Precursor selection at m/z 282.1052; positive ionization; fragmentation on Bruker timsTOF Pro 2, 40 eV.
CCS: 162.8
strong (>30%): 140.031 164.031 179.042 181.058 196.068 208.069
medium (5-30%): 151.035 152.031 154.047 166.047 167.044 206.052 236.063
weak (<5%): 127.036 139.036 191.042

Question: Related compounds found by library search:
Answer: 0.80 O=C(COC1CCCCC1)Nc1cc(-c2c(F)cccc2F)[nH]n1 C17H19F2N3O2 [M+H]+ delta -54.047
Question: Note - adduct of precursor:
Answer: [M+H]+
Question: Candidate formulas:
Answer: C8H19N5O2S2 (-0.3 ppm), C13H13F2N3O2 (+1.2 ppm), C16H15N3S (-2.7 ppm), C8H14ClF2N7 (+4.3 ppm), C15H20ClNS (-9.2 ppm); 23 CHNOPSFCl formulas within 10 ppm
Question: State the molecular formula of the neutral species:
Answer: C13H13F2N3O2
Question: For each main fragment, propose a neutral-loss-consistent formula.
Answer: 236.063 C11H8F2N3O+; 208.069 C10H8F2N3+; 206.052 C10H6F2N3+; 196.068 C9H8F2N3+; 181.058 C9H7F2N2+; 179.042 C9H5F2N2+; 164.031 C9H4F2N+
Question: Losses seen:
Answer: C2H6O (ethanol) to 236.063
Question: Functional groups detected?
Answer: amide; benzene ring; pyrazole; aryl fluoride
Question: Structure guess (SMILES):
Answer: CCOCC(=O)Nc1cc(-c2cccc(F)c2F)n[nH]1
